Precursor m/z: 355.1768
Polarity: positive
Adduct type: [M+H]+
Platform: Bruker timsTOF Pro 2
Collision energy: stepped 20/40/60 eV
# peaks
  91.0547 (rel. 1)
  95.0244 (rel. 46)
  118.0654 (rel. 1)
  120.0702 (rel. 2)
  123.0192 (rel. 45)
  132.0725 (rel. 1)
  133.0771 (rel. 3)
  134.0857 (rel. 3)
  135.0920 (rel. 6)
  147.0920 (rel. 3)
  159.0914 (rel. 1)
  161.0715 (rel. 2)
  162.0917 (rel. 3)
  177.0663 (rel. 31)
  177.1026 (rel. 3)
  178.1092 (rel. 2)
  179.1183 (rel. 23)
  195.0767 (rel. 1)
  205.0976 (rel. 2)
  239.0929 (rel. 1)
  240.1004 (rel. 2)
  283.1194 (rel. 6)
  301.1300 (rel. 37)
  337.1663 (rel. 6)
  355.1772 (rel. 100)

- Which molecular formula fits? C19H22N4O3
- SMILES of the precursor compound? O=C(Nc1cccc(N2CCOCC2)c1)c1cnc(OCC2CC2)cn1
